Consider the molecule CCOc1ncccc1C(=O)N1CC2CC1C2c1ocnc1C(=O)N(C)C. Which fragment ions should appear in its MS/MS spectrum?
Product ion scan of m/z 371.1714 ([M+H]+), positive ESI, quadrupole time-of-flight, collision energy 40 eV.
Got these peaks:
strong (>30%): 150.055 [C8H8NO2+] 122.024 [C6H4NO2+]
medium (5-30%): 179.082 [C9H11N2O2+] 134.024 [C7H4NO2+] 94.029 [C5H4NO+]
weak (<5%): 160.039 [C9H6NO2+] 148.040 [C8H6NO2+] 124.040 [C6H6NO2+] 122.061 [C7H8NO+] 106.029 [C6H4NO+] 104.050 [C7H6N+] 80.050 [C5H6N+]
CCS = 182.4
